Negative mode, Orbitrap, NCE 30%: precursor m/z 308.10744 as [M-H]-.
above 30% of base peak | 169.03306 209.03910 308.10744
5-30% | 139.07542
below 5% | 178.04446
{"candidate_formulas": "C14H19N3O3S (0.0 ppm), C8H18F3N3O6 (-0.2 ppm), C14H17ClFN5 (-3.0 ppm); 18 CHNOPSFCl formulas within 5 ppm", "formula": "C14H19N3O3S", "precursor_ion": "C14H18N3O3S-", "smiles": "CCc1ccccc1S(=O)(=O)Nc1nnc(C(C)(C)C)o1"}
